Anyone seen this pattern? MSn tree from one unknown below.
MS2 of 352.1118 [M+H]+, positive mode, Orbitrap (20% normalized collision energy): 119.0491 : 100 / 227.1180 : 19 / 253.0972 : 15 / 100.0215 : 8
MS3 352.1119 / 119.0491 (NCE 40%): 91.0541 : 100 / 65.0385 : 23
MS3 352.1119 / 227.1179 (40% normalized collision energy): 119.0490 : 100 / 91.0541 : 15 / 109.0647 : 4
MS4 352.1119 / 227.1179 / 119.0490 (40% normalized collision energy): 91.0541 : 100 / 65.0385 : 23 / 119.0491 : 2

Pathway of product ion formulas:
C19H18N3O2S+, minus C11H11N3OS gives C8H7O+
C19H18N3O2S+, minus C5H3NOS gives C14H15N2O+, minus C6H8N2 gives C8H7O+
{"formula": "C19H17N3O2S", "smiles": "Cc1ccccc1C(=O)Nc1ccccc1NC(=O)Nc1cccs1"}
